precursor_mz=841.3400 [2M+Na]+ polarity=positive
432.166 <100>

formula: C21H23N5O4
instrument: Bruker timsTOF Pro 2
collision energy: 60 eV
ccs: 272.6
